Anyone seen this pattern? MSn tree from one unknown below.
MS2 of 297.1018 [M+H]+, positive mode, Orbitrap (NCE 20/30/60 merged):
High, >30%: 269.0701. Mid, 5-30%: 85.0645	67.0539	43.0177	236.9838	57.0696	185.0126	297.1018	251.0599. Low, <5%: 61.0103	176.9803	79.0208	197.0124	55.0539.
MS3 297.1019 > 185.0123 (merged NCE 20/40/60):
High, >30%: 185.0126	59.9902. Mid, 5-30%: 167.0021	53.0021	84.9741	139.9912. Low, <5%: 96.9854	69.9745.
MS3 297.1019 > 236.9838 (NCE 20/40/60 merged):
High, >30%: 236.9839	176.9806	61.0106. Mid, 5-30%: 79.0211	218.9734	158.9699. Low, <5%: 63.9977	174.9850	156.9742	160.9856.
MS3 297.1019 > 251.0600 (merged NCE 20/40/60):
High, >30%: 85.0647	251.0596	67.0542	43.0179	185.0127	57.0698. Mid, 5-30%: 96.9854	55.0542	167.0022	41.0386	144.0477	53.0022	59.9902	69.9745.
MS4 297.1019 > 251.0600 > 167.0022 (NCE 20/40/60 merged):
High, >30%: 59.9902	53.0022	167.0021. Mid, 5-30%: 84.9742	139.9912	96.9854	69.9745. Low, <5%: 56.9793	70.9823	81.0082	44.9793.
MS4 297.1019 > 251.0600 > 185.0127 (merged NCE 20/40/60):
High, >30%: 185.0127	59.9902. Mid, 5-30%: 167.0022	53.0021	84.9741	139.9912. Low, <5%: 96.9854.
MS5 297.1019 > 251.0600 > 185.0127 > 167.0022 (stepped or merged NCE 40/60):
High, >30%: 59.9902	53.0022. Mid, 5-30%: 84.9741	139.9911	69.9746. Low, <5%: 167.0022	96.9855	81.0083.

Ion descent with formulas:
C12H17N4O3S+ -(C7H12O)-> C5H5N4O2S+
C12H17N4O3S+ -(C2H6O)-> C10H11N4O2S+ -(C5H8O)-> C5H3N4OS+
C12H17N4O3S+ -(C2H6O)-> C10H11N4O2S+ -(C5H6)-> C5H5N4O2S+ -(H2O)-> C5H3N4OS+
Question: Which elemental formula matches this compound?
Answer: C12H16N4O3S
Question: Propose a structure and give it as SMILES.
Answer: CCOC(=O)c1ncn2nc(NCC3CCCO3)sc12
